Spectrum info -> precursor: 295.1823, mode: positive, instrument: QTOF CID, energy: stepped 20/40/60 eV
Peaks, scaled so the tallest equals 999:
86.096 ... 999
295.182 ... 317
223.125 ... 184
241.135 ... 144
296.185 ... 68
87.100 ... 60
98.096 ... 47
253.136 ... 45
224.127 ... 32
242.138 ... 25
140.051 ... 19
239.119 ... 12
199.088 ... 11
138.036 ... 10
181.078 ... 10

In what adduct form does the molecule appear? [M+H]+
Composition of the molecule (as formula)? C16H23FN2O2
Substructure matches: amide, tertiary amine, benzene ring, aryl fluoride
Structure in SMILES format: CC(C)N(C)CC(=O)Nc1ccc(F)cc1OCC1CC1
